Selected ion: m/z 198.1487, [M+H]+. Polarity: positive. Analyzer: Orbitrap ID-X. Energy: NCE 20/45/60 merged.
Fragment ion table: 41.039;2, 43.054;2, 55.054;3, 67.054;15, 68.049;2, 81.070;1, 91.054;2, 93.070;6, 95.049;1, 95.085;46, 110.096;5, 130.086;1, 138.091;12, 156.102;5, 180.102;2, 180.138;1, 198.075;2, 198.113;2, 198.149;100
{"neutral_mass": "197.1416", "precursor_ion": "C11H20NO2+", "fragments": "138.091 C8H12NO+, 110.096 C7H12N+, 95.085 C7H11+, 93.070 C7H9+, 67.054 C5H7+", "neutral_losses": "C4H8O2 (C4H8O2) to 110.096", "formula": "C11H19NO2", "rdbe": "3", "groups": "carboxylic acid, tertiary amine, piperidine, pyrrolidine", "smiles": "CC(C)N1C2CCC1CC(C(=O)O)C2"}
